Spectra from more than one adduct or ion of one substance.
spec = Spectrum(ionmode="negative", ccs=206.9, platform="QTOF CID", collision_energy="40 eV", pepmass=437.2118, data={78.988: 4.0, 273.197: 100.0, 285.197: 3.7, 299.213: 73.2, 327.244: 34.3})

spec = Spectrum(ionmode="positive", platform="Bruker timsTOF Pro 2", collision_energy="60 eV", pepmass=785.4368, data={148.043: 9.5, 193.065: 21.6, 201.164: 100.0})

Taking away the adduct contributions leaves 392.2136 from 437.2118 as [M+HCOO]-, 392.2148 from 785.4368 as [2M+H]+.
- From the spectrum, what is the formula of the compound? C21H32N2O3S
- Can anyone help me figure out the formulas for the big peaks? from the [M+HCOO]- precursor, 327.244 C21H31N2O-; 299.213 C19H27N2O-; 285.197 C18H25N2O-; 273.197 C17H25N2O-; 78.988 CH3O2S-
- Which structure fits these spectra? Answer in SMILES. CC(C)(C)c1ccc(C2(NC(=O)CN3CCS(=O)(=O)CC3)CCCC2)cc1
